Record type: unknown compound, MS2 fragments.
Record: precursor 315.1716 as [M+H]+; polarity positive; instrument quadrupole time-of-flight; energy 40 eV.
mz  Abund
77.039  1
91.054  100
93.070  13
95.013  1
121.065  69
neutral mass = 314.1630
formula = C18H22N2O3
rdbe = 9
groups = amide; methoxy; secondary amine; benzene ring; piperidine; furan
smiles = COc1ccccc1CNC1CCN(C(=O)c2ccco2)CC1
